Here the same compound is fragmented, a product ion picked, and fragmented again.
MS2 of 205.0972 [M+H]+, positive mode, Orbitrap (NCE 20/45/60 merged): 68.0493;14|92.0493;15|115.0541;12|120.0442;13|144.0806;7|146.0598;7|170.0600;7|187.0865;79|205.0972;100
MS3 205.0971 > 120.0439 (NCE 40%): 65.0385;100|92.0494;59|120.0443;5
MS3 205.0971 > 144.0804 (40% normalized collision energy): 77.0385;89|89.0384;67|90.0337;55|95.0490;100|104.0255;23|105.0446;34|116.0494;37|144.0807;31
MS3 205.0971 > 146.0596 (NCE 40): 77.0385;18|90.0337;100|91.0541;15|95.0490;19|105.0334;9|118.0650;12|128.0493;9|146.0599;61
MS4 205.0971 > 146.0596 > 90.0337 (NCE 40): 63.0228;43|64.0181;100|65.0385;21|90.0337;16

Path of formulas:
C11H13N2O2+ -(CH3NO2)-> C10H10N+
C11H13N2O2+ -(C2H5NO)-> C9H8NO+ -(C3H4O)-> C6H4N+
1. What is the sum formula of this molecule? C11H12N2O2
2. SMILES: OCCCc1nc(O)c2ccccc2n1
3. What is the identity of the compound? Pegamine
4. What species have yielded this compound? Peganum harmala, Peganum nigellastrum
